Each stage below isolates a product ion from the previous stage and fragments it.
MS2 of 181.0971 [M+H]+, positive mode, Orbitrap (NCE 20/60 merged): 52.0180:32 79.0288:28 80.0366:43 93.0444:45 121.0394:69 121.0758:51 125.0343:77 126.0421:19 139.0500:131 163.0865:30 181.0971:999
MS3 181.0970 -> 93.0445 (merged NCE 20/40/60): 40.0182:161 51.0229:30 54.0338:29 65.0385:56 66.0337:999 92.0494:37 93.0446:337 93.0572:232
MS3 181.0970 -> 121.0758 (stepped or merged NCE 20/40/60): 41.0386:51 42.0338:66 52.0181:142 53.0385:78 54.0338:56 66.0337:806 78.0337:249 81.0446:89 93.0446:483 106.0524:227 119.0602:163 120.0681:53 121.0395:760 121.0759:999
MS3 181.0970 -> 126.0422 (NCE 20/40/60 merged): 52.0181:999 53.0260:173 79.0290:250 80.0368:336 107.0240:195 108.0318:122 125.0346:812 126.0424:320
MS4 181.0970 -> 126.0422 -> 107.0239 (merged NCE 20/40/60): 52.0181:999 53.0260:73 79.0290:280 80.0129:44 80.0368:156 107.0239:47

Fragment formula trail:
C9H13N2O2+ -(C4H8O2)-> C5H5N2+
C9H13N2O2+ -(C2H4O2)-> C7H9N2+
C9H13N2O2+ -(C4H7)-> C5H6N2O2+ -(H3O)-> C5H3N2O+
Which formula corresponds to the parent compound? C9H12N2O2. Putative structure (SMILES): CC1CCc2nc(C(=O)O)cn2C1.
